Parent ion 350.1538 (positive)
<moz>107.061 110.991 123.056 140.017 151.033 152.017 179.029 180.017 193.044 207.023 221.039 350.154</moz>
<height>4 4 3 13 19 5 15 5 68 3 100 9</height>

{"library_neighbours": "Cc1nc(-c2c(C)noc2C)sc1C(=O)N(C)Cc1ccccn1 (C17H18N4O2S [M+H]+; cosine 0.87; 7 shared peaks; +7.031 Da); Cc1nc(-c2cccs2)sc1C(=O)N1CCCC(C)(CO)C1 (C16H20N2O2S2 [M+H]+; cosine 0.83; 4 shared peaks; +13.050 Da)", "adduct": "[M+H]+", "neutral_mass": "349.1460", "formula": "C17H23N3O3S", "fragments": "221.039 C10H9N2O2S+; 193.044 C9H9N2OS+; 179.029 C8H7N2OS+; 152.017 C7H6NOS+; 151.033 C7H7N2S+; 110.991 C5H3OS+", "smiles": "CCOCC1CCN(C(=O)c2sc(-c3c(C)noc3C)nc2C)C1", "instrument": "Bruker timsTOF Pro 2", "collision_energy": "40 eV", "ccs": "186.6"}
